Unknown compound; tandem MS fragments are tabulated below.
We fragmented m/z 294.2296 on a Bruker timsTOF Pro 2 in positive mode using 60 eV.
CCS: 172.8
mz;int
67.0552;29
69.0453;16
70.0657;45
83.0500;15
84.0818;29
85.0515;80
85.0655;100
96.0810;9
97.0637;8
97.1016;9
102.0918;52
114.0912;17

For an [M+H]+ ion, the uncharged species has mass 294.2296 - 1.0073 = 293.2223 Da.
The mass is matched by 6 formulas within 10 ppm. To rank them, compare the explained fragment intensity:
C15H27N5O +2.6 ppm, 100%
C13H32N3O2P -3.0 ppm, 81%
C12H28FN5O2 -1.3 ppm, 62%
C12H31N5OS -8.9 ppm, 62%
Given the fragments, C15H27N5O is the most plausible formula (+2.6 ppm; RDBE 5).
Fragment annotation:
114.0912 C6H12NO+, loss of C9H16N4
102.0918 C5H12NO+, loss of C10H16N4
97.1016 C7H13+, loss of C8H15N5O
85.0655 C5H9O+, loss of C10H19N5
85.0515 C2H5N4+, loss of C13H23NO
84.0818 C5H10N+, loss of C10H18N4O
83.0500 C5H7O+, loss of C10H21N5
70.0657 C4H8N+, loss of C11H20N4O
67.0552 C5H7+, loss of C10H21N5O
Final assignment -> 4-methyl-N-[(2-methyl-2H-1,2,3,4-tetrazol-5-yl)methyl]-N-[(oxolan-2-yl)methyl]cyclohexan-1-amine, C15H27N5O, CC1CCC(N(Cc2nnn(C)n2)CC2CCCO2)CC1
Stereochemistry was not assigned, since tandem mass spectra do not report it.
